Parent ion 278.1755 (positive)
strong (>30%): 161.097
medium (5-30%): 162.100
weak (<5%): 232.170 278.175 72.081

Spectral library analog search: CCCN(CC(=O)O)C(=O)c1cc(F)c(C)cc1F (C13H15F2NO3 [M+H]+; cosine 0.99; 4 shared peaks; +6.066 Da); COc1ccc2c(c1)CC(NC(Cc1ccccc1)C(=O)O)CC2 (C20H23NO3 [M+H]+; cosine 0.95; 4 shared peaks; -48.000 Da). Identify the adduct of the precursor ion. [M+H]+. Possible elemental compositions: C9H23N7OS (-0.9 ppm), C16H23NO3 (+1.6 ppm), C13H24FNO4 (-2.6 ppm), C9H20FN7O2 (+7.1 ppm); 8 CHNOPSFCl formulas within 10 ppm. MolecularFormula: C16H23NO3. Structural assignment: CC(C)C(NC(=O)c1ccc(C(C)(C)C)cc1)C(=O)O. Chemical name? 2-[(4-tert-butylphenyl)formamido]-3-methylbutanoic acid. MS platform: Bruker timsTOF Pro 2. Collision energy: 20 eV. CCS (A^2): 172.2.
